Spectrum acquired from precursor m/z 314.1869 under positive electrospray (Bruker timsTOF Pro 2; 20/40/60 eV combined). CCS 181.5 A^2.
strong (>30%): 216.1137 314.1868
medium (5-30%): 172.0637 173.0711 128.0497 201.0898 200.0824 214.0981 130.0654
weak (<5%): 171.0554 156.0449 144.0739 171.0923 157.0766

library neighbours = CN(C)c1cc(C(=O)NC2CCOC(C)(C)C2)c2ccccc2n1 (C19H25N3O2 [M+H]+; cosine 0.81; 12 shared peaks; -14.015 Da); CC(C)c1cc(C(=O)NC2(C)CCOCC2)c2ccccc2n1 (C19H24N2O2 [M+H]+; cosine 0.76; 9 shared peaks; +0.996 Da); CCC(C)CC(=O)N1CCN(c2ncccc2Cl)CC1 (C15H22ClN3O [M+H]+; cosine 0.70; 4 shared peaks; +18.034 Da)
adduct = [M+H]+
formula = C18H23N3O2
smiles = c1ccc2c(C(=O)NC3(C)CCOCC3)cc(N(C)C)nc2c1
name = 2-(dimethylamino)-N-(4-methyloxan-4-yl)quinoline-4-carboxamide
